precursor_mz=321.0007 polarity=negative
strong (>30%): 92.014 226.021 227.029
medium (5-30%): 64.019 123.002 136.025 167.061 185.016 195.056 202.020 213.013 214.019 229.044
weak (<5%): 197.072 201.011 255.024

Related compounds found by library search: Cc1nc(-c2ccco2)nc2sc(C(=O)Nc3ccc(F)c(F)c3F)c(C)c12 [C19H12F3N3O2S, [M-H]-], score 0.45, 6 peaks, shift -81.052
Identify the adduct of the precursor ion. [M-H]-
Assigned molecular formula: C13H10N2O4S2
What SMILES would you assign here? O=c1[nH]c(-c2ccco2)nc2sc3c(c12)CCS(=O)(=O)C3
Give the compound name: 5-(furan-2-yl)-8,11lambda6-dithia-4,6-diazatricyclo[7.4.0.0,2,7]trideca-1(9),2(7),5-triene-3,11,11-trione
Which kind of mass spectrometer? Bruker timsTOF Pro 2
Energy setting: 60 eV
CCS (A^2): 169.5
